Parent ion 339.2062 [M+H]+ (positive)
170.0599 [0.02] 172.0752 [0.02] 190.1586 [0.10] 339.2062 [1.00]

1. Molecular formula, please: C21H26N2O2
2. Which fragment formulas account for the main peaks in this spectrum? 190.1586 C13H20N+
3. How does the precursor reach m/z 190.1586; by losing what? C8H7NO2
4. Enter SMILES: CCc1ccc(C2CCCN(C(=O)CCc3ccc(=O)[nH]c3)C2)cc1
5. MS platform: Orbitrap ID-X
6. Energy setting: NCE 20
